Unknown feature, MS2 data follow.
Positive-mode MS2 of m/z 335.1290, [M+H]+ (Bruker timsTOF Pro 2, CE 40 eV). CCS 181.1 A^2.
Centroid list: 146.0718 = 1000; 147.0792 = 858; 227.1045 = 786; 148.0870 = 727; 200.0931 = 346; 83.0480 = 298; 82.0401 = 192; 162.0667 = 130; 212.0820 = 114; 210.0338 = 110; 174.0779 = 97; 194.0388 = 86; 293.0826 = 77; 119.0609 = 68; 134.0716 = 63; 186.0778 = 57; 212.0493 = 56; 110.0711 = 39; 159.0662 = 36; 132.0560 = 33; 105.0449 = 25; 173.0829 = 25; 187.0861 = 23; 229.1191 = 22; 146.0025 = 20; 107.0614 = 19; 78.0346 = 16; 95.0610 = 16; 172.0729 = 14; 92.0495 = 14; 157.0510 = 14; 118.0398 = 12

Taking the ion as [M+H]+, the neutral mass is 335.1290 - 1.0073 = 334.1217 Da.
73 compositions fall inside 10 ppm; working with C14H18N6O2S (+1.6 ppm; RDBE 9).
Subformula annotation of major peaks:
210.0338 C8H8N3O2S+, loss of C6H11N3
194.0388 C8H8N3OS+, loss of C6H11N3O
148.0870 C8H10N3+, loss of C6H9N3O2S
146.0718 C8H8N3+, loss of C6H11N3O2S
82.0401 C3H4N3+, loss of C11H15N3O2S
Interpreted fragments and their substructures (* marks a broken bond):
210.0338 *S(=O)(=O)c1cnc2c(c1)c(C)nn2C
148.0870 *c1cnc2c(c1)c(C)nn2C
146.0718 *c1cnc2c(c1)c(C)nn2C
82.0401 *Nc1ccnn1*
Record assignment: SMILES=Cc1nn(C)c2ncc(S(=O)(=O)Nc3ccnn3C(C)C)cc12; formula=C14H18N6O2S
